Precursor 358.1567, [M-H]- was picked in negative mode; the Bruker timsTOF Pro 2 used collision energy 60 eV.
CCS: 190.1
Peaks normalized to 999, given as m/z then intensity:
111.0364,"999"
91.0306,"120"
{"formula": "C19H22FN3O3", "smiles": "COc1cccc(CNC(=O)Nc2ccncc2F)c1OC1CCCC1"}
